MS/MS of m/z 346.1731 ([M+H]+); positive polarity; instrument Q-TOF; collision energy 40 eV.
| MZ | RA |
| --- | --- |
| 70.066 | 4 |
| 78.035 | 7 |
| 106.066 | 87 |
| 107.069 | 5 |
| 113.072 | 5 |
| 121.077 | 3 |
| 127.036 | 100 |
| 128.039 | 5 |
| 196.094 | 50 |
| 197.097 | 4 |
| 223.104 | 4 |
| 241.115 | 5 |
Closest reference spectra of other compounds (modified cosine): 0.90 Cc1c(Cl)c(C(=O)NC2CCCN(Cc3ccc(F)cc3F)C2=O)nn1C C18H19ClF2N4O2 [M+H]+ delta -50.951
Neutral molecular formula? C19H21F2N3O
Elucidated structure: c1ccnc(C(C)NC2CCCN(Cc3ccc(F)cc3F)C2=O)c1
